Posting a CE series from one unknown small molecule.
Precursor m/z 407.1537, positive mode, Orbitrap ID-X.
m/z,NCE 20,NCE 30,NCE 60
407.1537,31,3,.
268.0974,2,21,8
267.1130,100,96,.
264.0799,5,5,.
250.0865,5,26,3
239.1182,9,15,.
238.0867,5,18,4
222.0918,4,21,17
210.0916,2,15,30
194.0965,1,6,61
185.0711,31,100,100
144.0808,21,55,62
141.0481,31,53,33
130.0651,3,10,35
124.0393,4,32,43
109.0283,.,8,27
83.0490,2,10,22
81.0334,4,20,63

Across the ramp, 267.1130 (C16H15N2O2+) is the base peak at the low end and 185.0711 (C11H9N2O+) at the high end.
Adduct	[M+H]+
Fragments	267.1130 C16H15N2O2+; 250.0865 C16H12NO2+; 239.1182 C15H15N2O+; 238.0867 C15H12NO2+; 185.0711 C11H9N2O+; 144.0808 C10H10N+; 141.0481 C6H9N2S+; 130.0651 C9H8N+
Formula	C22H22N4O2S
Smiles	Cc1cc(C)nc(SCc2ccc(C(=O)NCCc3c[nH]c4ccccc34)o2)n1
Name	5-{[(4,6-dimethylpyrimidin-2-yl)sulfanyl]methyl}-N-[2-(1H-indol-3-yl)ethyl]furan-2-carboxamide
